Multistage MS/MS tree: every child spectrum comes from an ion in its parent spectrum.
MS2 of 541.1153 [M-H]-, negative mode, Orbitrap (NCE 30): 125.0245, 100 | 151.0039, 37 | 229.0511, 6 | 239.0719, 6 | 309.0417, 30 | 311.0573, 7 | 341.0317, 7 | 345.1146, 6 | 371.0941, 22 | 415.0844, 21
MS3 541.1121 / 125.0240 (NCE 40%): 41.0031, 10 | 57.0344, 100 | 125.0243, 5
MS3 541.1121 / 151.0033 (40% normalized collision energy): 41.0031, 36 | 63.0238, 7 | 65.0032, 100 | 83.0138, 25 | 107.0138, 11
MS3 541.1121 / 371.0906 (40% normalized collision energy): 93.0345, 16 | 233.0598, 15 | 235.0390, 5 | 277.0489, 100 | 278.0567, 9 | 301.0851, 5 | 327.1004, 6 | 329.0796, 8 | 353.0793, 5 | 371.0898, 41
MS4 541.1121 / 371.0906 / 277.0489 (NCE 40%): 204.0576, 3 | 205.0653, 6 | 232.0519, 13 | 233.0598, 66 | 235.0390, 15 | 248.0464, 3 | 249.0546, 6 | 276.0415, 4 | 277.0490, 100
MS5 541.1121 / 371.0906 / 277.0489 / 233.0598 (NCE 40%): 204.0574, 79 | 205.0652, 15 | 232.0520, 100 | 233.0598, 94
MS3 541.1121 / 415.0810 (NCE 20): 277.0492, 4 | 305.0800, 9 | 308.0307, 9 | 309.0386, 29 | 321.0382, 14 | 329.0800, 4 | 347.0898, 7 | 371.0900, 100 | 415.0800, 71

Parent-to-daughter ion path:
C30H21O10-, minus C24H16O7 gives C6H5O3-
C30H21O10-, minus C23H18O6 gives C7H3O4-
C30H21O10-, minus C7H6O5 gives C23H15O5-, minus C6H6O gives C17H9O4-, minus CO2 gives C16H9O2-
C30H21O10-, minus C6H6O3 gives C24H15O7-
Which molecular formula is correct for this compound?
C30H22O10
What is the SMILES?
O=C1c2c(O)cc(O)cc2OC(c2ccc(O)cc2)C1C1C(=O)c2c(O)cc(O)cc2OC1c1ccc(O)cc1
Which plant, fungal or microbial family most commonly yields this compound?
Thymelaeaceae
